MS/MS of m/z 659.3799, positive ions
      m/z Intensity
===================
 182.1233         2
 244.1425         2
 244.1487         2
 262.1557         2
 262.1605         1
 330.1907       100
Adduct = [2M+H]+
Neutral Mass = 329.1852
Formula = C17H23N5O2
Fragments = 330.1907 C17H24N5O2+
Smiles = CCNc1cccnc1C(=O)NC1CC(Cn2ccnc2)CC1O
Instrument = Bruker timsTOF Pro 2
Collision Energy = 40 eV
Ccs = 249.8
